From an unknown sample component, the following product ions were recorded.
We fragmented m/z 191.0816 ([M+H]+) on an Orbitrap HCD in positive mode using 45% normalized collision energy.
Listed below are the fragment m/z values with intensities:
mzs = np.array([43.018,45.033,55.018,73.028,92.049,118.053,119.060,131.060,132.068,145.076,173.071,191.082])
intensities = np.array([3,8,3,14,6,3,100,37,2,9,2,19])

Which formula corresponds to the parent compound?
C10H10N2O2
Proposed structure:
O=C(O)CCn1cnc2ccccc21
